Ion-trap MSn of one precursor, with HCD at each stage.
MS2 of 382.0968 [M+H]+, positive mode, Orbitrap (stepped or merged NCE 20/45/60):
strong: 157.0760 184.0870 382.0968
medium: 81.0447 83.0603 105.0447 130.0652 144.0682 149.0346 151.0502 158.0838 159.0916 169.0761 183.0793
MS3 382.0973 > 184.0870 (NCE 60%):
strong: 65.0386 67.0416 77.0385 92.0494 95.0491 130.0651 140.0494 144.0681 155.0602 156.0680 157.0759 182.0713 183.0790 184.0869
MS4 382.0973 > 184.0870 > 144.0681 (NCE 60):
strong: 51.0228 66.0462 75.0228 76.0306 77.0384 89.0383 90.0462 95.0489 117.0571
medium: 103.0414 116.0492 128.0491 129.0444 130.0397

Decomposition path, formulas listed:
C18H16N5O3S+ -(C7H6N2O3S)-> C11H10N3+ -(C2H2N)-> C9H8N2+
Based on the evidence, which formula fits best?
C18H15N5O3S
Translate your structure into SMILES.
c1cc(S(=O)(=O)N2Cc3cnn(-c4ccccc4)c3C2)cc2[nH]c(=O)[nH]c12
